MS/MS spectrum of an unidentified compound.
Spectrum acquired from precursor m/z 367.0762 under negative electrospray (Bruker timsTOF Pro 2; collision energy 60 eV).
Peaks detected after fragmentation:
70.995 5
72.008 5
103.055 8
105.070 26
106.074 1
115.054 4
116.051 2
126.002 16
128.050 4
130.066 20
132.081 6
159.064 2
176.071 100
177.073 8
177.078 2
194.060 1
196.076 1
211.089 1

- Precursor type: [M-H]-
- Theoretical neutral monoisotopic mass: 368.0831
- Report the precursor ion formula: C19H15N2O4S-
- Note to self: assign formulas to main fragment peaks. 176.071 C10H10NO2-, 130.066 C9H8N-, 126.002 C5H4NOS-, 105.070 C8H9-, 103.055 C8H7-
- Peak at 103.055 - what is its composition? C8H7-
- Proposed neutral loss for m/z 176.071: C9H5NO2S
- Best-fit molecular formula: C19H16N2O4S
- Number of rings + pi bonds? 13
- functional_groups: carboxylic acid; amide; benzene ring; furan; thiazole
- In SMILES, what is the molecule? O=C(O)C1Cc2ccccc2CN1C(=O)Cc1csc(-c2ccoc2)n1
